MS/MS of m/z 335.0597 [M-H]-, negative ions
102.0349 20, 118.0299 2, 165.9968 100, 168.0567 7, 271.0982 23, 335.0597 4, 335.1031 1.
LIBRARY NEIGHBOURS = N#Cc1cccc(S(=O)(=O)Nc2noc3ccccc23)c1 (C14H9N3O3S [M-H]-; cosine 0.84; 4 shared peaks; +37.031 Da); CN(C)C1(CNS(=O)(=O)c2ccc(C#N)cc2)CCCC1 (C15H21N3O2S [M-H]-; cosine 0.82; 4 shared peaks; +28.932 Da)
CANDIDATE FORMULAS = C16H17Cl2F3 (+3.1 ppm), C17H12N4O2S (-3.3 ppm), C17H9F5N2 (-4.8 ppm); 55 CHNOPSFCl formulas within 5 ppm
FORMULA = C17H12N4O2S
FRAGMENTS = 168.0567 C10H6N3-; 165.9968 C7H4NO2S-; 102.0349 C7H4N-
SMILES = Cc1ccc(NS(=O)(=O)c2cccc(C#N)c2)c2[nH]cc(C#N)c12
INSTRUMENT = Orbitrap ID-X
COLLISION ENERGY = NCE 30%
